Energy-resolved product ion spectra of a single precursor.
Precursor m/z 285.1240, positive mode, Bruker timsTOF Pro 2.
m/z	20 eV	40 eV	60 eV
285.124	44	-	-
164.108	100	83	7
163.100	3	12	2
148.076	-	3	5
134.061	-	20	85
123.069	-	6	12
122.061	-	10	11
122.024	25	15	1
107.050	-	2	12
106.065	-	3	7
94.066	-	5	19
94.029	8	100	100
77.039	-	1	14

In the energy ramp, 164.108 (C10H14NO+) starts as the base peak and 94.029 (C5H4NO+) ends as it.
{"adduct": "[M+H]+", "fragments": "164.108 C10H14NO+, 163.100 C10H13NO+, 134.061 C8H8NO+, 123.069 C7H9NO+, 122.061 C7H8NO+, 122.024 C6H4NO2+, 107.050 C7H7O+, 94.066 C6H8N+", "formula": "C16H16N2O3", "smiles": "Cc1ccc2c(c1)OC(C)CN2C(=O)c1ncccc1O"}
